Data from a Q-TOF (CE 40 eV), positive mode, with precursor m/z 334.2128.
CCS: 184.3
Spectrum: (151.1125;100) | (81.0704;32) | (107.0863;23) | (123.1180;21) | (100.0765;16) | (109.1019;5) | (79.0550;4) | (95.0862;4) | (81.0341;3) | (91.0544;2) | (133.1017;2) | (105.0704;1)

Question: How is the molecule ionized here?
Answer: [M+H]+
Question: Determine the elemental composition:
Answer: C18H27N3O3
Question: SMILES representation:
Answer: Cc1noc(C2C(C)OCCN2C(=O)C=C2CCC(C)(C)CC2)n1
